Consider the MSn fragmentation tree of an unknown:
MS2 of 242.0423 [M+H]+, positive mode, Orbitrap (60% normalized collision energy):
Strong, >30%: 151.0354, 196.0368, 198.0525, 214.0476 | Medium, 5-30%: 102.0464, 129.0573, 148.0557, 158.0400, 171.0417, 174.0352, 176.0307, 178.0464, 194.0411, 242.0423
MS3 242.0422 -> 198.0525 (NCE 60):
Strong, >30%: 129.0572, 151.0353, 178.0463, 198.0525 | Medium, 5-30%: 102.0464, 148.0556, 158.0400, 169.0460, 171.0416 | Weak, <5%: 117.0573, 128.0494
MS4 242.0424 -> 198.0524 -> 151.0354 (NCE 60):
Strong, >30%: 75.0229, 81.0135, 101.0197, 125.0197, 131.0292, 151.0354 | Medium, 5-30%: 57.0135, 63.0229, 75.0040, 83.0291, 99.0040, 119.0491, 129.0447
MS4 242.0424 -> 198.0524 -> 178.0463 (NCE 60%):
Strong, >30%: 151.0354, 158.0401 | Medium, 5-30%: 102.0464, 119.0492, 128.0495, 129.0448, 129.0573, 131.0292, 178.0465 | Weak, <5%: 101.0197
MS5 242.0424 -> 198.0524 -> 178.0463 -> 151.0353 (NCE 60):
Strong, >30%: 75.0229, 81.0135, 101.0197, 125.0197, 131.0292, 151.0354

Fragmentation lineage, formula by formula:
C11H7F3NO2+ -(CO2)-> C10H7F3N+ -(CH2FN)-> C9H5F2+
C11H7F3NO2+ -(CO2)-> C10H7F3N+ -(FH)-> C10H6F2N+ -(CHN)-> C9H5F2+
Q: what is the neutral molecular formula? C11H6F3NO2
Tentative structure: c1(C(F)(F)F)cccc2c(C(=O)O)cncc12
